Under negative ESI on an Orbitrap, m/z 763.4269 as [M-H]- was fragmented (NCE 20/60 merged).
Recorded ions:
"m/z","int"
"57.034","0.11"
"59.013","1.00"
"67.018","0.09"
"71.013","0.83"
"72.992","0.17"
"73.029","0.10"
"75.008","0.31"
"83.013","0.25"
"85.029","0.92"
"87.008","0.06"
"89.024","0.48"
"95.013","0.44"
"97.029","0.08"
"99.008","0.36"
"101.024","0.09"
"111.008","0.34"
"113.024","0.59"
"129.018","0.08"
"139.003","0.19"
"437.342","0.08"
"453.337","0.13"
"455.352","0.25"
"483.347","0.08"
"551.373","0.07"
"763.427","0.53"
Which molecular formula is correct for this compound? C41H64O13. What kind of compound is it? Prenol lipids / Terpene glycosides. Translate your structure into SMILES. C1C2C3=CCC4C5(C)CCC(OC6OC(C(=O)O)C(O)C(OC7OCC(O)C(O)C7O)C6O)C(C)(C)C5CCC4(C)C3(C)CCC2(C(=O)O)CCC1(C)C. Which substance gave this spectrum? Momordin Ic.
